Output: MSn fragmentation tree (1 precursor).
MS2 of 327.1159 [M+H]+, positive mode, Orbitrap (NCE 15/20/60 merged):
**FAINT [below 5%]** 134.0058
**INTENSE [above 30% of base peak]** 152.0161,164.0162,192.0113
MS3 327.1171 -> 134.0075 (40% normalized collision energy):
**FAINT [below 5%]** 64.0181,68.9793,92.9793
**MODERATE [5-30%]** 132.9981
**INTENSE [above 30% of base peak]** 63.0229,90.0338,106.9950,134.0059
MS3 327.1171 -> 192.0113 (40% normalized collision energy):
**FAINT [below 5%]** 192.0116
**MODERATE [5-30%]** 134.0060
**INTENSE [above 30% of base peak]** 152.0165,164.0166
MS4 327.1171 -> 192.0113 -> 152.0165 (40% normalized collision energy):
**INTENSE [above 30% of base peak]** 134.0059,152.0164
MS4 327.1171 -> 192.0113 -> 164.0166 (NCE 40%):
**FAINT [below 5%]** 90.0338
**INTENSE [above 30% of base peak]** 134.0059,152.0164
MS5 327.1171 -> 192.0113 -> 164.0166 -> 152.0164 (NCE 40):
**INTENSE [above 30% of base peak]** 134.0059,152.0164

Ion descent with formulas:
C18H19N2O2S+ -(C9H13N)-> C9H6NO2S+ -(C2O)-> C7H6NOS+
C18H19N2O2S+ -(C9H13N)-> C9H6NO2S+ -(CO)-> C8H6NOS+ -(C)-> C7H6NOS+
Formula: C18H18N2O2S
Class: Organoheterocyclic compounds > Thienopyridines
Name: 2-{4-OXO-4H,5H-THIENO[3,2-C]PYRIDIN-5-YL}-N-[3-(PROPAN-2-YL)PHENYL]ACETAMIDE
Smiles: CC(C)c1cccc(NC(=O)Cn2ccc3sccc3c2=O)c1
